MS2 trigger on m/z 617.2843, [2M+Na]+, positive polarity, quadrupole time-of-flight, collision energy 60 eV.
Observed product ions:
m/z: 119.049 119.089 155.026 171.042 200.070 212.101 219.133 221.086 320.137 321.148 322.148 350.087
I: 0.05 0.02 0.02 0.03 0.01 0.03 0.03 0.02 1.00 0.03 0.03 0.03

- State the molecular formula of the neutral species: C17H19N3O2
- Composition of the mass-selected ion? C34H38N6NaO4+
- Formula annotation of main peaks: 320.137 C17H19N3NaO2+, 119.049 C8H7O+
- Assigned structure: COc1ccccc1CC1CCCN1C(=O)c1cnccn1
